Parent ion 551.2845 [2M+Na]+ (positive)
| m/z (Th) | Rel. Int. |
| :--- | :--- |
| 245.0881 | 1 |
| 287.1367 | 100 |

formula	C14H20N2O3
instrument	Bruker timsTOF Pro 2
collision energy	40 eV
ccs	240.6
